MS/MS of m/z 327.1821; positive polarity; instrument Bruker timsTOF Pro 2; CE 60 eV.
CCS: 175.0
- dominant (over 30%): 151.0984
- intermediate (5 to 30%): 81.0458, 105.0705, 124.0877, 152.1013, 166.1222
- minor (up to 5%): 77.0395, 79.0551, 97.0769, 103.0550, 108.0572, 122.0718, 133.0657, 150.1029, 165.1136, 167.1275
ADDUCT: [M+H]+
FORMULA: C18H22N4O2
SMILES: CN(Cc1ccnc(N(C)C)n1)C(=O)C1CCc2ccccc2O1
